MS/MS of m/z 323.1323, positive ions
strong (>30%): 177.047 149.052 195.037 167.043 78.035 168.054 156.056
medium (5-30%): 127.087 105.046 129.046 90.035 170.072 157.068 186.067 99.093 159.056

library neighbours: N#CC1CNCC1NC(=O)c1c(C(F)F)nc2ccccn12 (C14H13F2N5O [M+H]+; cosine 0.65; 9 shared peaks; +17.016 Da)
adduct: [M+H]+
neutral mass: 322.1241
candidate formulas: C12H17F3N4O3 (-0.8 ppm), C15H16F2N4O2 (+2.8 ppm), C8H13F3N10O (+7.6 ppm), C12H20F2N4O2S (-7.7 ppm); 50 CHNOPSFCl formulas within 10 ppm
formula: C15H16F2N4O2
precursor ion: C15H17F2N4O2+
smiles: C(=O)(c1c(C(F)F)nc2ccccn12)N1CC(=O)N(C)CC1C
instrument: Bruker timsTOF Pro 2
collision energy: 60 eV
ccs: 169.1
